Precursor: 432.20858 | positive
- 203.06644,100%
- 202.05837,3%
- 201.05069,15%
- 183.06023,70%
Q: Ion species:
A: [M+H]+
Q: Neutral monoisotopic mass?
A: 431.2020
Q: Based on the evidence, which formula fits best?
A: C23H27F2N3O3
Q: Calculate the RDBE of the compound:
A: 11
Q: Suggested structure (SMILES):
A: CC(C)C(NC(=O)N1CCN(C(c2ccc(F)cc2)c2ccc(F)cc2)CC1)C(=O)O
Q: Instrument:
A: Orbitrap ID-X
Q: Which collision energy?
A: NCE 60
